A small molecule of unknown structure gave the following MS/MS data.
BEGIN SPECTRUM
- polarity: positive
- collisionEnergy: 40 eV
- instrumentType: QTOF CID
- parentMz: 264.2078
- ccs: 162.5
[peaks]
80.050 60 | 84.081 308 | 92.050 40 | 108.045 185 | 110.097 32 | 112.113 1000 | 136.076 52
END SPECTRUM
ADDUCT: [M+H]+
FORMULA: C15H25N3O
SMILES: C1CCN(CC)CC1NCc1cccnc1OCC
